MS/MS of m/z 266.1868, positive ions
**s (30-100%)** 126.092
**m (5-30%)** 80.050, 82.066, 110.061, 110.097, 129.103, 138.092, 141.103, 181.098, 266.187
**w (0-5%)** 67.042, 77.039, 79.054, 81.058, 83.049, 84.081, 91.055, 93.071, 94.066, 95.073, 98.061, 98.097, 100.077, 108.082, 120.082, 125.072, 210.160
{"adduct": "[M+H]+", "candidate_formulas": "C7H23N9S (-0.7 ppm), C14H23N3O2 (+1.9 ppm), C12H28NO3P (-4.4 ppm); 7 CHNOPSFCl formulas within 10 ppm", "formula": "C14H23N3O2", "fragments": "181.098 C9H13N2O2+, 141.103 C7H13N2O+, 138.092 C8H12NO+, 129.103 C6H13N2O+, 126.092 C7H12NO+, 110.061 C6H8NO+, 82.066 C5H8N+, 80.050 C5H6N+", "smiles": "C(=O)(NCc1c(CC)noc1CC)NC1CC(C)C1", "instrument": "Bruker timsTOF Pro 2", "collision_energy": "20/40/60 eV combined", "ccs": "167.6"}
